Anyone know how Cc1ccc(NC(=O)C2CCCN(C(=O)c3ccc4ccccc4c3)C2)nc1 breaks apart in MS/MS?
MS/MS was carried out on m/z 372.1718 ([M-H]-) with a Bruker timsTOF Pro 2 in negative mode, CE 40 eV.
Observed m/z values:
**big peaks, above 30% of base peak** 107.062 196.077
**mid-size peaks, 5-30%** 127.054
**small peaks, below 5%** 170.060
CCS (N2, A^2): 194.7
